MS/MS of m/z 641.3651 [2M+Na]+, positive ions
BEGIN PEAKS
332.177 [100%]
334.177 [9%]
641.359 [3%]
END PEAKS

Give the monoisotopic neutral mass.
309.1875
Give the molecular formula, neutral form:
C16H27N3OS
MS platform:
Bruker timsTOF Pro 2
Collision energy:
20 eV
Collision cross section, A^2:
265.3
